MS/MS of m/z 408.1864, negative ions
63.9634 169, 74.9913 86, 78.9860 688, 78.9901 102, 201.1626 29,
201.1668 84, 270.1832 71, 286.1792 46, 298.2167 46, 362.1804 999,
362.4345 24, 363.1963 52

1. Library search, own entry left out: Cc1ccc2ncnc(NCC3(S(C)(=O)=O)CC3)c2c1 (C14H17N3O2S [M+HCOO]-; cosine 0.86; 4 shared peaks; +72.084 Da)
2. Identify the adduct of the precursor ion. [M+HCOO]-
3. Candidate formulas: C20H27ClFN3 (+1.2 ppm), C14H28F3NO6 (+3.6 ppm), C20H29NO3S (+3.8 ppm), C12H26ClN9O2 (-4.4 ppm), C15H27F2N5OS (-6.2 ppm); 38 CHNOPSFCl formulas within 10 ppm
4. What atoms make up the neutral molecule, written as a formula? C20H29NO3S
5. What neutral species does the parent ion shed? CH2O2 (formic acid from the adduct) to 362.1804
6. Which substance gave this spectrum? 1-(4-tert-butylphenyl)-N-(1,1-dioxo-1lambda6-thiolan-3-yl)cyclopentane-1-carboxamide
7. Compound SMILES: CC(C)(C)c1ccc(C2(C(=O)NC3CCS(=O)(=O)C3)CCCC2)cc1
8. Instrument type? Bruker timsTOF Pro 2
9. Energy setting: 40 eV
10. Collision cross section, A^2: 203.3
